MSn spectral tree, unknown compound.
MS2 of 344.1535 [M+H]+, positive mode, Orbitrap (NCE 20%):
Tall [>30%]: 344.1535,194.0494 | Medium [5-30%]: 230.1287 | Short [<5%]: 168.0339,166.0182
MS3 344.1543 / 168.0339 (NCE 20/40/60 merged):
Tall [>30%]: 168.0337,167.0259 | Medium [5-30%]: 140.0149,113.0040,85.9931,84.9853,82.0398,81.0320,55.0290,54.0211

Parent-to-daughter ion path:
C17H22N5OS+, minus C12H16O gives C5H6N5S+
1. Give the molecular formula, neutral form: C17H21N5OS
2. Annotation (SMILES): Cc1ccc(C(C)C)c(OCCSc2nc3ncnc(N)c3[nH]2)c1
